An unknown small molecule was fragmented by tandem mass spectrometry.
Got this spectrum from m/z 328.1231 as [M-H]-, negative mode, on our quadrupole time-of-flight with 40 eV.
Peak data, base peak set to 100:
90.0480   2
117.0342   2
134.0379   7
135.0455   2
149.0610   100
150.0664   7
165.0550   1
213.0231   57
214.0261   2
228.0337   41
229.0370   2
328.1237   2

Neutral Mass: 329.1297
Formula: C15H23NO5S
Rdbe: 5
Groups: ester; alcohol; methoxy; sulfonamide; benzene ring
Smiles: COC(=O)c1cccc(S(=O)(=O)NC(C)(C)C(C)(C)O)c1C
Name: methyl 3-[(3-hydroxy-2,3-dimethylbutan-2-yl)sulfamoyl]-2-methylbenzoate
